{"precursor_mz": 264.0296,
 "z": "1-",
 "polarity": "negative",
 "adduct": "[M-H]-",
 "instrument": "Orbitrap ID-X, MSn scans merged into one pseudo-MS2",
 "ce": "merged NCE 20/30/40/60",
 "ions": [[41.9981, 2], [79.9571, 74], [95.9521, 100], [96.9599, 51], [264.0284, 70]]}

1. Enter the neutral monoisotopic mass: 265.0369
2. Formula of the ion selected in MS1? C7H10N3O6S-
3. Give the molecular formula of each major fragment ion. 96.9599 HO4S-; 95.9521 O4S-; 79.9571 O3S-
4. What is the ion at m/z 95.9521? O4S-
5. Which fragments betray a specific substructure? 96.9599 = hydrogen sulfate, 79.9571 = SO3 radical anion, 41.9981 = cyanate
6. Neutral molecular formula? C7H11N3O6S
7. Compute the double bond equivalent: 4
8. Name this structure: Avibactam
9. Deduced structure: NC(=O)C1CCC2CN1C(=O)N2OS(=O)(=O)O
